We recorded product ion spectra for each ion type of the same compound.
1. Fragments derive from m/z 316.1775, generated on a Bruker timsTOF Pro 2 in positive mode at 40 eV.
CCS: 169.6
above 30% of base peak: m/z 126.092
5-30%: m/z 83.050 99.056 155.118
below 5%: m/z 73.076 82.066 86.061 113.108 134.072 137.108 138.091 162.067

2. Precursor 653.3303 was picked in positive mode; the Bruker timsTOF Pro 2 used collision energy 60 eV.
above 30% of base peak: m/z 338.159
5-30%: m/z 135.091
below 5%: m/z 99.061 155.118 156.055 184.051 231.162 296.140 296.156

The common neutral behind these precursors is 315.1702 from 316.1775 as [M+H]+, 315.1705 from 653.3303 as [2M+Na]+.
formula	C16H21N5O2
fragments	from the [2M+Na]+ precursor, 338.159 C16H21N5NaO2+; 155.118 C8H15N2O+; 135.091 C8H11N2+
smiles	Cc1ccnc(-c2noc(CN3CCNC(=O)CC3(C)C)n2)c1
